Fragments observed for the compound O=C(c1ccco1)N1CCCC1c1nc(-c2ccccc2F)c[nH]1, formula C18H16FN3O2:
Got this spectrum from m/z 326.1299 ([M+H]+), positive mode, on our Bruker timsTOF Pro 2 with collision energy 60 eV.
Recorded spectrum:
109.045 Th / 100
200.075 Th / 66
136.056 Th / 57
215.099 Th / 39
95.013 Th / 39
213.083 Th / 18
175.067 Th / 17
176.075 Th / 17
116.050 Th / 14
135.048 Th / 13
199.068 Th / 8
121.045 Th / 8
163.068 Th / 6
172.056 Th / 4
122.040 Th / 4
89.039 Th / 4
